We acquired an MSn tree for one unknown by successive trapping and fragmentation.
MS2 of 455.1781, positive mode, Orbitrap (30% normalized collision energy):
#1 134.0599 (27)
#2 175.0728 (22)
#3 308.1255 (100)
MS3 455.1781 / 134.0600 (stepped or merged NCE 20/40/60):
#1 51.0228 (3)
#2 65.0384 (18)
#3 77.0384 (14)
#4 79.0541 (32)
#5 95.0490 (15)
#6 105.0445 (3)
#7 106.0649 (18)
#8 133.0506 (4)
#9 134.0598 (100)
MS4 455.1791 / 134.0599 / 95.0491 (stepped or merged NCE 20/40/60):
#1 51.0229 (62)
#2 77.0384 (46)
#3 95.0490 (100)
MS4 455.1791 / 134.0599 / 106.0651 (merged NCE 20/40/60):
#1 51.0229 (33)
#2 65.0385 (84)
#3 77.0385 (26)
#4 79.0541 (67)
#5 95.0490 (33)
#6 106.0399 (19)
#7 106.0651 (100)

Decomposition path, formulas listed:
C20H23N8O5+, minus C12H15N7O4 gives C8H8NO+, minus C2HN gives C6H7O+
C20H23N8O5+, minus C12H15N7O4 gives C8H8NO+, minus CO gives C7H8N+
Precursor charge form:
[M+H]+
From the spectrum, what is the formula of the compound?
C20H22N8O5
Which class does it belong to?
Carboxylic acids and derivatives / Amino acids, peptides, and analogues
Exam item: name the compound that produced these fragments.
methotrexate
Candidate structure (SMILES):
CN(Cc1cnc2nc(N)nc(N)c2n1)c1ccc(C(=O)NC(CCC(=O)O)C(=O)O)cc1
